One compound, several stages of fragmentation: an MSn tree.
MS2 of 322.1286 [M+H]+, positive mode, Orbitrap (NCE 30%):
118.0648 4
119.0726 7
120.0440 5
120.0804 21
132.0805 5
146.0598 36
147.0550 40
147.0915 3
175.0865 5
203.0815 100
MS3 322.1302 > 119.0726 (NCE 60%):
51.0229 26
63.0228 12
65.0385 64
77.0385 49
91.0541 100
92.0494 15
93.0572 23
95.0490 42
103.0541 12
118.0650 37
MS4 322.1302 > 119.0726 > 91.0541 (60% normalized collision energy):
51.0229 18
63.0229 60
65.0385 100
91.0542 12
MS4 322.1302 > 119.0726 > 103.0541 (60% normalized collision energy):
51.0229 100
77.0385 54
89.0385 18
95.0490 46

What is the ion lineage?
C17H16N5O2+ -(C9H7N4O2)-> C8H9N+ -(CH2N)-> C7H7+
C17H16N5O2+ -(C9H7N4O2)-> C8H9N+ -(H2N)-> C8H7+
{"formula": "C17H15N5O2", "smiles": "O=C(Cn1nnn(-c2ccccc2)c1=O)N1CCc2ccccc21"}
